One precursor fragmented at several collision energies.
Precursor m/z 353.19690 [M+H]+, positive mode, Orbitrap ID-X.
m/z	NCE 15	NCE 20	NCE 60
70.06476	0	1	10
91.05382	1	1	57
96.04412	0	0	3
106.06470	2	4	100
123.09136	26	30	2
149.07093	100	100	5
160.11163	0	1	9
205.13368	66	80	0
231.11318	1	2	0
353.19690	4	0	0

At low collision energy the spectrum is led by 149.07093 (C8H9N2O+); at high energy, 106.06470 (C7H8N+) takes over.
Q: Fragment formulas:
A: 205.13368 C12H17N2O+, 149.07093 C8H9N2O+, 123.09136 C7H11N2+, 106.06470 C7H8N+, 91.05382 C7H7+
Q: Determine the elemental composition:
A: C20H24N4O2
Q: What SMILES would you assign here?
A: CC(NC(=O)NC1CCCN(Cc2ccccc2)C1=O)c1ccccn1
